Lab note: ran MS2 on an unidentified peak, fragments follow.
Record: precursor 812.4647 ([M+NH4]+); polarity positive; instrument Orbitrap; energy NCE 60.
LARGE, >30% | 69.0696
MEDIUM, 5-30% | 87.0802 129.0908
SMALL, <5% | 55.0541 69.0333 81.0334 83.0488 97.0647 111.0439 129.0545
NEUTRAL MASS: 794.4300
PRECURSOR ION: C38H70NO17+
FRAGMENTS: 129.0908 C7H13O2+, 97.0647 C6H9O+, 87.0802 C5H11O+, 69.0696 C5H9+
FORMULA: C38H66O17
RDBE: 6
CLASS: Organic acids and derivatives > Carboxylic acids and derivatives > Hexacarboxylic acids and derivatives
GROUPS: ester, alcohol
SMILES: CCC(C)C(OC(C)=O)C(=O)OC(C(=O)OC(C(=O)OC(C(=O)OC(C(=O)OCC(O)C(O)C(O)C(O)CO)C(C)CC)C(C)CC)C(C)CC)C(C)CC
